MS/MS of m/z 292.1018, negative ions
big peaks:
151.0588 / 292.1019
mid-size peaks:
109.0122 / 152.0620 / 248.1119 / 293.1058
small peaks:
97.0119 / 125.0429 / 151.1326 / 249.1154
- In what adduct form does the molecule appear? [M-H]-
- Anyone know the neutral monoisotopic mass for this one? 293.1086
- Possible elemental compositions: C13H13F2N5O (+0.9 ppm), C9H18F3NO6 (+1.6 ppm), C15H19NO3S (+1.7 ppm), C12H20FNO4S (-2.2 ppm), C13H21F2NS2 (+2.5 ppm); 26 CHNOPSFCl formulas within 10 ppm
- Provide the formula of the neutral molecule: C15H19NO3S
- What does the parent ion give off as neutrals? CO2 (carbon dioxide) to 248.1119
- Anyone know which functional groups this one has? carboxylic acid, amide, pyrrolidine, thiophene
- Inferred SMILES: N1(C(=O)c2cc3c(s2)CCC(C)C3)CCC(C(=O)O)C1
- Instrument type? Bruker timsTOF Pro 2
- Energy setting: 20/40/60 eV combined
- CCS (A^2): 182.3
